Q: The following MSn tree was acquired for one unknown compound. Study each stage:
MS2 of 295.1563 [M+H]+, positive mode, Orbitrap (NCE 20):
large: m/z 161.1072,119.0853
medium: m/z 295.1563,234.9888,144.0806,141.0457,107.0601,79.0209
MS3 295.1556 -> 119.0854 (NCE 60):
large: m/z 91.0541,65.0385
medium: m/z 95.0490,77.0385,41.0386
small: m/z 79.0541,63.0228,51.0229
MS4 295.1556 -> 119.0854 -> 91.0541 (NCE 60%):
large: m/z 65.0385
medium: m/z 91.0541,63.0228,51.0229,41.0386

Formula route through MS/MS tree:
C17H19N4O+ -(C8H8N4O)-> C9H11+ -(C2H4)-> C7H7+
1. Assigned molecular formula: C17H18N4O
2. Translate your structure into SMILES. CC(c1cnccn1)c1nc(C(C)(C)c2ccccc2)no1
